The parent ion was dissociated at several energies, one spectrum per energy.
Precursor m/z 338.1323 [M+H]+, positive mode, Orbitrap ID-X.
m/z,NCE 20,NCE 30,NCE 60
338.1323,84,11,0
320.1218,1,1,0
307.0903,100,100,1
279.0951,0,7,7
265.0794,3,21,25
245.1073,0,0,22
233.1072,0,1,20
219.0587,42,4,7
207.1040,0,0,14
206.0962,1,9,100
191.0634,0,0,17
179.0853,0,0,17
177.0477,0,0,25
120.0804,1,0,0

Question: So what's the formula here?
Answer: C19H19N3OS
Question: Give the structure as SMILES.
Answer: CNC(=O)CSc1ncc(-c2ccccc2)n1-c1ccccc1C
